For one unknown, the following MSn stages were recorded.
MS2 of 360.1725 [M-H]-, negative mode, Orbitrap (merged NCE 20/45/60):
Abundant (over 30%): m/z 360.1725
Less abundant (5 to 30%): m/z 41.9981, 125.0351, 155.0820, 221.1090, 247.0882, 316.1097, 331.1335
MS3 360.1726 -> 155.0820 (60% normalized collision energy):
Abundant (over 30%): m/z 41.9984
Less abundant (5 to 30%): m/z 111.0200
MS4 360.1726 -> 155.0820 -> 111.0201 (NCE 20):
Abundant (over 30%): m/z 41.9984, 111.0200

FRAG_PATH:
C19H23FN3O3- -(C12H12FNO)-> C7H11N2O2- -(C3H8)-> C4H3N2O2-
Formula	C19H24FN3O3
Smiles	CCC1(CC)NC(=O)N(CC(=O)NC2CCCc3ccc(F)cc32)C1=O
